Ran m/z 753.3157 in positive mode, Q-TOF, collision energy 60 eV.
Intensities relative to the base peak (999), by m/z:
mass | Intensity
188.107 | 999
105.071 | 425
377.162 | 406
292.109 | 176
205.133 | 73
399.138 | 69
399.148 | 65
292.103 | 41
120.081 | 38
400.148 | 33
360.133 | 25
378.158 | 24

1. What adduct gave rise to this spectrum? [2M+H]+
2. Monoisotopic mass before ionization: 376.1535
3. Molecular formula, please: C21H20N4O3
4. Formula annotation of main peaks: 377.162 C21H21N4O3+; 188.107 C12H14NO+; 105.071 C8H9+
5. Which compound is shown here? 4-oxo-N-({3-[(2-oxopyrrolidin-1-yl)methyl]phenyl}methyl)-1,4-dihydrocinnoline-3-carboxamide
6. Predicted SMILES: O=C(NCc1cccc(CN2CCCC2=O)c1)c1n[nH]c2ccccc2c1=O
